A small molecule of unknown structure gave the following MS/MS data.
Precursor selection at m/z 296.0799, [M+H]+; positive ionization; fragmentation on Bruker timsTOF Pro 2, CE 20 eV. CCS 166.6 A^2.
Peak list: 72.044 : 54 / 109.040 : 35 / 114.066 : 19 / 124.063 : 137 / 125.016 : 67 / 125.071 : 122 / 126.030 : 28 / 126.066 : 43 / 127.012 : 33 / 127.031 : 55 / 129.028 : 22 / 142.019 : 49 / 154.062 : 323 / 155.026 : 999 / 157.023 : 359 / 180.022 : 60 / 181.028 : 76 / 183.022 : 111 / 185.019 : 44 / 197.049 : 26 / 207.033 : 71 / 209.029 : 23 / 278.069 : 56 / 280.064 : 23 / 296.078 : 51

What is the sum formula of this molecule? C13H14ClN3O3. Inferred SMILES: CCc1nonc1NC(=O)COc1ccc(Cl)cc1C. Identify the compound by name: 2-(4-chloro-2-methylphenoxy)-N-(4-ethyl-1,2,5-oxadiazol-3-yl)acetamide.
